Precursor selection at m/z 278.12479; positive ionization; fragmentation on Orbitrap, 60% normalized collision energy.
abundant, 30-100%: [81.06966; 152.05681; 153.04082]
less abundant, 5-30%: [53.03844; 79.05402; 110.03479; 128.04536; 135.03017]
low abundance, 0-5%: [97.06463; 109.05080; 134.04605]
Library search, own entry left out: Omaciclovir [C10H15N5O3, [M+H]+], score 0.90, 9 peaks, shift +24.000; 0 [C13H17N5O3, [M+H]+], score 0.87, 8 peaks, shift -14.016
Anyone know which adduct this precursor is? [M+H]+
What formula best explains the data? C12H15N5O3
Which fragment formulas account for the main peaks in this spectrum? 152.05681 C5H6N5O+, 81.06966 C6H9+, 79.05402 C6H7+
Which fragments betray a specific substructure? 152.05681 = protonated guanine
What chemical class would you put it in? Nucleosides, nucleotides, and analogues / Nucleoside and nucleotide analogues
Translate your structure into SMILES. C=C1C(CO)C(O)CC1n1cnc2c(=O)nc(N)[nH]c21
Structure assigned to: Entecavir
